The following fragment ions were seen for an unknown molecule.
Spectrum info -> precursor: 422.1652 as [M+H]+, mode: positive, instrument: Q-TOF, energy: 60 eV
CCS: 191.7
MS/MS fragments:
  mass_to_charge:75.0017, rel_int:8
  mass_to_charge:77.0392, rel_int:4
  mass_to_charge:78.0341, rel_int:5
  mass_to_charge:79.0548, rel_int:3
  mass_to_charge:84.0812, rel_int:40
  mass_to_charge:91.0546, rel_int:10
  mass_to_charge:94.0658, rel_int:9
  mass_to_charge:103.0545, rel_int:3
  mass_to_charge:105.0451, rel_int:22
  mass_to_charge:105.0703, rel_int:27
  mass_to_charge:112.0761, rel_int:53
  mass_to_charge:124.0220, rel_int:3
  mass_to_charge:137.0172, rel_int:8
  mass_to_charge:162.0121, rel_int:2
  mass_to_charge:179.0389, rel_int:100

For [M+H]+ the neutral molecule weighs 422.1652 - 1.0073 = 421.1579.
159 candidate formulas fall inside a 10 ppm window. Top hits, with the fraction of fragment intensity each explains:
C18H26ClF2N3O4 -0.2 ppm, 100%
C17H26F3N5S2 -0.6 ppm, 100%
C19H24FN5O3S -1.1 ppm, 100%
C22H23N5O2S +1.6 ppm, 100%
Coverage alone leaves C22H23N5O2S and C17H26F3N5S2 tied. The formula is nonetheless C22H23N5O2S (+1.6 ppm, RDBE 14).
Here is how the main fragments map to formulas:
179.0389 C7H7N4S+, loss of C15H17NO2
112.0761 C6H10NO+, loss of C16H14N4OS
105.0703 C8H9+, loss of C14H15N5O2S
105.0451 C6H5N2+, loss of C16H19N3O2S
94.0658 C6H8N+, loss of C16H16N4O2S
91.0546 C7H7+, loss of C15H17N5O2S; benzyl/tropylium
84.0812 C5H10N+, loss of C17H14N4O2S; tetrahydropyridinium (piperidine type)
78.0341 C5H4N+, loss of C17H20N4O2S
77.0392 C6H5+, loss of C16H19N5O2S; phenyl
Bond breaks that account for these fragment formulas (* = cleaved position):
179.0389 *Nc1nnc(-c2ccccn2)s1
105.0703 *CCc1ccccc1
91.0546 *Cc1ccccc1
84.0812 *C1CCN(*)CC1
The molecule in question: 1-(3-phenylpropanoyl)-N-[5-(pyridin-2-yl)-1,3,4-thiadiazol-2-yl]piperidine-4-carboxamide (C22H23N5O2S), SMILES O=C(Nc1nnc(-c2ccccn2)s1)C1CCN(C(=O)CCc2ccccc2)CC1.
